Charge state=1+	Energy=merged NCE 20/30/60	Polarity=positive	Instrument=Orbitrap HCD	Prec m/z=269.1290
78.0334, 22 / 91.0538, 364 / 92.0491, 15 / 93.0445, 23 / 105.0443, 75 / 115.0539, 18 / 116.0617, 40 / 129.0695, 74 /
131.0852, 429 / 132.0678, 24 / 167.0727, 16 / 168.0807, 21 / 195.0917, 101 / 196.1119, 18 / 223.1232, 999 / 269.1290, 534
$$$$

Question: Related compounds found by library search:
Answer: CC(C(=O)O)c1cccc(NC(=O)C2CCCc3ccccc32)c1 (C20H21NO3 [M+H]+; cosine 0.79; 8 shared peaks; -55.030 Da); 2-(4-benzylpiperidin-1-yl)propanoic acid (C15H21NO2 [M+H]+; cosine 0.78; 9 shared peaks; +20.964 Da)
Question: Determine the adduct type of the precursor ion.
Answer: [M+H]+
Question: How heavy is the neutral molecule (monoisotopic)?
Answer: 268.1212
Question: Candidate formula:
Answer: C16H16N2O2
Question: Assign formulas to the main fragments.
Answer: 223.1232 C15H15N2+; 195.0917 C13H11N2+; 131.0852 C10H11+; 129.0695 C10H9+; 116.0617 C9H8+; 105.0443 C6H5N2+; 91.0538 C7H7+
Question: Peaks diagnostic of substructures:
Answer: 91.0538 = benzyl/tropylium
Question: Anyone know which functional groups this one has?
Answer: carboxylic acid, benzene ring, pyridine, pyrrolidine
Question: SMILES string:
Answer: O=C(O)c1cccc(N2CCC(c3ccccc3)C2)n1
